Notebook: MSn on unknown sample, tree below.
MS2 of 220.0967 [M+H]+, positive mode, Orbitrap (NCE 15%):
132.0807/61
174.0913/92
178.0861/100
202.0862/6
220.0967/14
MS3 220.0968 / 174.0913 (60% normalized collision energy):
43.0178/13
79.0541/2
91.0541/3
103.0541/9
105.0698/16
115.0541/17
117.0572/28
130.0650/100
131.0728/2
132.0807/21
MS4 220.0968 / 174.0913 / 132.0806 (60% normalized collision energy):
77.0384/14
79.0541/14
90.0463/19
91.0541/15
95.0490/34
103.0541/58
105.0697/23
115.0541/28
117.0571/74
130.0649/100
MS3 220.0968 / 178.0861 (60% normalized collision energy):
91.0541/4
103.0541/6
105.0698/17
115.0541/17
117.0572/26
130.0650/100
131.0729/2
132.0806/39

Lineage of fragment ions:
C12H14NO3+, minus CH2O2 gives C11H12NO+, minus C2H2O gives C9H10N+
C12H14NO3+, minus C2H2O gives C10H12NO2+
Formula: C12H13NO3
Smiles: CC(=O)N1Cc2ccccc2CC1C(=O)O
